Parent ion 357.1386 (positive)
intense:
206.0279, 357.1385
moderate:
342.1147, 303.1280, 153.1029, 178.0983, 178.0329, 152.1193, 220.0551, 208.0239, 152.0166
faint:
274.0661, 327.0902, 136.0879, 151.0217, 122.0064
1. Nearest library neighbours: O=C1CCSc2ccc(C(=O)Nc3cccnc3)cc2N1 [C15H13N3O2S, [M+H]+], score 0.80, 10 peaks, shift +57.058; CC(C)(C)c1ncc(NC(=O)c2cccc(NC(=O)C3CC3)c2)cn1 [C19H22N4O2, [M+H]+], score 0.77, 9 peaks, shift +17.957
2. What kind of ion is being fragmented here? [M+H]+
3. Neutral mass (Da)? 356.1307
4. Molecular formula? C18H20N4O2S
5. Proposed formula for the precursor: C18H21N4O2S+
6. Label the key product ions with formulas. 342.1147 C17H18N4O2S+; 327.0902 C16H15N4O2S+; 303.1280 C15H19N4OS+; 206.0279 C10H8NO2S+; 178.0983 C9H12N3O+; 178.0329 C9H8NOS+; 152.1193 C8H14N3+; 152.0166 C7H6NOS+
7. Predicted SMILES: CC(C)(C)c1ncc(NC(=O)c2ccc3c(c2)NC(=O)CCS3)cn1
8. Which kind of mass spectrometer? Bruker timsTOF Pro 2
9. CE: 40 eV
10. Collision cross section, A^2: 200.1
